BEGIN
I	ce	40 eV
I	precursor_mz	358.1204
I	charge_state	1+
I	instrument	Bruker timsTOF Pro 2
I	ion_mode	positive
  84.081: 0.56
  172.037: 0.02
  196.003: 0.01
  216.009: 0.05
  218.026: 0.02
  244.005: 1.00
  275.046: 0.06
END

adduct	[M+H]+
formula	C16H18F3N3OS
smiles	Cc1c(C(=O)N(C)C2CCNCC2)sc2nc(C(F)(F)F)ccc12
